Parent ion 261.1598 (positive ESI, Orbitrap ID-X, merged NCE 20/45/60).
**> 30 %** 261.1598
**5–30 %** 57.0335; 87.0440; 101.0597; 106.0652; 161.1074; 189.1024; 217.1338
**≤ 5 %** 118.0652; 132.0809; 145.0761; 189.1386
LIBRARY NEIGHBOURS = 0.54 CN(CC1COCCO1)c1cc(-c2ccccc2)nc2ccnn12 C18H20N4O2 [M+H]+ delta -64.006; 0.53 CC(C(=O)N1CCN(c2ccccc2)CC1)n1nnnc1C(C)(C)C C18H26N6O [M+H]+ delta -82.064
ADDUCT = [M+H-H2O]+
FORMULA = C15H22N2O3
FRAGMENTS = 189.1024 C11H13N2O+, 161.1074 C10H13N2+, 106.0652 C7H8N+, 101.0597 C5H9O2+, 87.0440 C4H7O2+
SMILES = CCNCc1ccccc1NC(=O)C1OCCOC1C
